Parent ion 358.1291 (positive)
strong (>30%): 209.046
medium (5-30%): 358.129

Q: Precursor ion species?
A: [M+H]+
Q: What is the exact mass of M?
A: 357.1212
Q: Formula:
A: C19H19NO6
Q: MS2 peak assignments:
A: 209.046 C10H9O5+
Q: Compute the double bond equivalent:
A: 11
Q: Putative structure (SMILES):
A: N(C(=O)c1ccc(OC)c(OCC(=O)O)c1)C1COc2ccccc2C1
Q: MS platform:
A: Bruker timsTOF Pro 2
Q: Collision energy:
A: 20 eV
Q: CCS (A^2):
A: 186.7
